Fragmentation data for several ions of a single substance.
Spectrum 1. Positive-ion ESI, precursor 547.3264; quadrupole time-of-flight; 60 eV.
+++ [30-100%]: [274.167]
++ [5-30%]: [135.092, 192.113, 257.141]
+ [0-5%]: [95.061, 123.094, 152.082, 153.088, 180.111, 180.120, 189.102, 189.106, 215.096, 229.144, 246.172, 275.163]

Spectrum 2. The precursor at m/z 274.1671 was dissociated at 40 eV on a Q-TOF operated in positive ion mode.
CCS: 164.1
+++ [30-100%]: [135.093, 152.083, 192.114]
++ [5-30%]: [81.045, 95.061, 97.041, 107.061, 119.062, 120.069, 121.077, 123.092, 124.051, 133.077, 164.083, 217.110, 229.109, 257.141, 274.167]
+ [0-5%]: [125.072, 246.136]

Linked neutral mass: 273.1596 from 547.3264 as [2M+H]+, 273.1598 from 274.1671 as [M+H]+
{"formula": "C14H19N5O", "fragments": "from the [2M+H]+ precursor, 274.167 C14H20N5O+; 257.141 C14H17N4O+; 192.113 C10H14N3O+; 152.082 C7H10N3O+; 135.092 C8H11N2+", "smiles": "CCn1ccnc(NCC2CCc3nccn3C2)c1=O", "name": "1-ethyl-3-[({5H,6H,7H,8H-imidazo[1,2-a]pyridin-6-yl}methyl)amino]-1,2-dihydropyrazin-2-one"}
